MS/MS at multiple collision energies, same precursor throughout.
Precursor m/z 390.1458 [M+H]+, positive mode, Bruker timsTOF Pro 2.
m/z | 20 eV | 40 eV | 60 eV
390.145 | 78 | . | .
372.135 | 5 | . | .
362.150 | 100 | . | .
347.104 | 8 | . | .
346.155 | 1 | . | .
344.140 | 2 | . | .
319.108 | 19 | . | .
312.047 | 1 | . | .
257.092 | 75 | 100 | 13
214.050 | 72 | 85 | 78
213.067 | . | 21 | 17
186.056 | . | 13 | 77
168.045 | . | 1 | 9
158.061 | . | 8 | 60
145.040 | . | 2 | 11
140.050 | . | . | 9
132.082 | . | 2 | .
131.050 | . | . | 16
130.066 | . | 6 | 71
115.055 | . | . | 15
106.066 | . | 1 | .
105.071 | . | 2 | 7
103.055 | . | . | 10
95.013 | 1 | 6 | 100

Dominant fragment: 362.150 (C21H20N3O3+) at low energy, 95.013 (C5H3O2+) at high energy.
- Exercise: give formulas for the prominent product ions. 362.150 C21H20N3O3+; 319.108 C19H15N2O3+; 257.092 C14H13N2O3+; 214.050 C12H8NO3+; 213.067 C12H9N2O2+; 186.056 C11H8NO2+; 158.061 C10H8NO+; 145.040 C8H5N2O+
- Suggest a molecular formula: C22H19N3O4
- Best-matching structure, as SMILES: C1(c2ccccc2)C(=O)NCCN1C(=O)c1cccc(NC(=O)c2ccco2)c1
